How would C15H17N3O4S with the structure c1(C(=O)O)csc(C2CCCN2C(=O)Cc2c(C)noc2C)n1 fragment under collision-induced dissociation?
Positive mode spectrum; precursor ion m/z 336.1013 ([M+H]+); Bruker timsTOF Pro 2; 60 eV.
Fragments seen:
strong (>30%): 68.050 [C4H6N+] 70.066 [C4H8N+] 111.986 [C4H2NOS+] 136.022 [C7H6NS+]
medium (5-30%): 78.035 [C5H4N+] 83.991 [C3H2NS+] 85.011 92.050 [C6H6N+] 109.011 [C6H5S+] 110.061 [C6H8NO+] 123.014 [C6H5NS+] 164.017 [C8H6NOS+]
weak (<5%): 82.066 [C5H8N+] 138.038 [C7H8NS+] 152.017 [C7H6NOS+] 182.028 [C8H8NO2S+]
Ion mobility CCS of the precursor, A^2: 167.7
